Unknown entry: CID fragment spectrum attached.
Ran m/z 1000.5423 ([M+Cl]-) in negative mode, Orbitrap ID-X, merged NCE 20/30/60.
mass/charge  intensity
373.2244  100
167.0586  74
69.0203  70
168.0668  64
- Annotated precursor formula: C52H79ClN5O12-
- Precursor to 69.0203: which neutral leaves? C51H78ClNO12
- Candidate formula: C52H79N5O12
- How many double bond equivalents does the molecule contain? 16
- List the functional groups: lactone; lactam; ketone; alcohol; methoxy; piperidine
- Which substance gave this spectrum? 42-(2-Tetrazolyl)rapamycin
- Best-matching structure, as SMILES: C1CC(CC(C)C2CC(=O)C(C)C=C(C)C(O)C(OC)C(=O)C(C)CC(C)C=CC=CC=C(C)C(OC)CC3CCC(C)C(O)(O3)C(=O)C(=O)N3CCCCC3C(=O)O2)CC(OC)C1n1ncnn1
